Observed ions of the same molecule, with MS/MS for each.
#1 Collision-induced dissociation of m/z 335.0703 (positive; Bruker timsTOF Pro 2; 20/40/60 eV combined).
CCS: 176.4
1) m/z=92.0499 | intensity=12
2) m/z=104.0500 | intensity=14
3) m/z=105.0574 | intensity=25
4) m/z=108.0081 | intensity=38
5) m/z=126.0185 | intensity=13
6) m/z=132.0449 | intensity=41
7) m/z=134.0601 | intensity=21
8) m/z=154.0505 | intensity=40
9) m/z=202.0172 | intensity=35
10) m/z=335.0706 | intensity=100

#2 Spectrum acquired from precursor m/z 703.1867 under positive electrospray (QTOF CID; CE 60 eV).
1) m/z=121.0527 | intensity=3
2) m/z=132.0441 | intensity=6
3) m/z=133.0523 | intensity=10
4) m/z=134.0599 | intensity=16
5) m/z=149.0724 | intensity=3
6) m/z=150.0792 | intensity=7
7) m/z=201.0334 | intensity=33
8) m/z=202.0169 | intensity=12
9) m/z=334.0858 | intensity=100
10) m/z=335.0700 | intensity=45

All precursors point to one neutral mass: 351.0896 from 335.0703 as [M+H-NH3]+; 351.0897 from 703.1867 as [2M+H]+.
- Which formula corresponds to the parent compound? C15H17N3O5S
- Base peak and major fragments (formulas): from the [M+H-NH3]+ precursor, 202.0172 C7H8NO4S+; 134.0601 C8H8NO+; 132.0449 C8H6NO+; 108.0081 C5H2NO2+; 105.0574 C7H7N+
- Annotation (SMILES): CCn1cc(S(=O)(=O)N(C)c2ccc(C(N)=O)cc2)cc1C(=O)O
